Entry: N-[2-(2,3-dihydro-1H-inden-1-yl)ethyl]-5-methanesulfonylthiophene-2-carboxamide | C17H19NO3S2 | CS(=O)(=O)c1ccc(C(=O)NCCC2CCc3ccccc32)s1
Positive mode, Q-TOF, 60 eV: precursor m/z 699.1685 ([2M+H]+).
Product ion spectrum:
mz,intensity
145.1018,165
188.9682,682
190.9631,30
239.9763,41
350.0883,999
